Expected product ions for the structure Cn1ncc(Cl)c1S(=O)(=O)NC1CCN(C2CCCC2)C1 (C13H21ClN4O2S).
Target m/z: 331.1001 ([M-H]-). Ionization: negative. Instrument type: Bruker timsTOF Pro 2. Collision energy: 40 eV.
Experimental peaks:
63.963 10
72.972 3
72.974 8
77.968 2
79.032 3
87.997 97
93.034 3
115.007 100
130.017 2
178.968 7
178.972 2
193.979 14
193.985 3
331.101 75
Collision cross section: 175.6
